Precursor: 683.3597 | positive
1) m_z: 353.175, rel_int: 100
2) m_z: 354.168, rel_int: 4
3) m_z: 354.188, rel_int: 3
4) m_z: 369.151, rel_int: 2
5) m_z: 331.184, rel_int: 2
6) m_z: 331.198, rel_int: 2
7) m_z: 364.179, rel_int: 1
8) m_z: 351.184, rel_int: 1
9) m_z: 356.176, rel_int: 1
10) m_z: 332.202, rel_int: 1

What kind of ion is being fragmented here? [2M+Na]+
Deduce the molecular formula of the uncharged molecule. C18H23FN4O
Instrument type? Bruker timsTOF Pro 2
Energy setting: 20 eV
CCS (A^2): 256.0
